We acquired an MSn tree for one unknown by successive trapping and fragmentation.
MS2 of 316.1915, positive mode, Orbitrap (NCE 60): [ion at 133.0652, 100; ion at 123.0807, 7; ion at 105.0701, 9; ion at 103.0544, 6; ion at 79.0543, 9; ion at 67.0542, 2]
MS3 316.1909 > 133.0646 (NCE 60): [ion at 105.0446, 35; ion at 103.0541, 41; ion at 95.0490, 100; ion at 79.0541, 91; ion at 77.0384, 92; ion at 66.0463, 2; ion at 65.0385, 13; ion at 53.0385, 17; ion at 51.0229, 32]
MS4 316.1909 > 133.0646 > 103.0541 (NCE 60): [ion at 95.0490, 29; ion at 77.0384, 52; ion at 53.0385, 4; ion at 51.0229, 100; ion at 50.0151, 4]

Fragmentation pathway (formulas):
C19H26NO3+ -(C10H17NO2)-> C9H9O+ -(CH2O)-> C8H7+
1. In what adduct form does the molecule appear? [M+H]+
2. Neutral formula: C19H25NO3
3. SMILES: CCc1ccc(C(=O)OCC(=O)NCCC2=CCCCC2)cc1
